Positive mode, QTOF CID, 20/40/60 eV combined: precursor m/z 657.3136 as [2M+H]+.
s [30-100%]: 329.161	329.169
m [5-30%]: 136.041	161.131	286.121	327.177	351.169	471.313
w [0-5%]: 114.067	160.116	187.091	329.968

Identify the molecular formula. C17H20N4O3. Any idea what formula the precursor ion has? C34H41N8O6+. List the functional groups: amide, methoxy, pyridine, piperazine. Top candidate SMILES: COc1ccnc(N2CCN(C(=O)c3cc(C)nc(O)c3)CC2)c1.
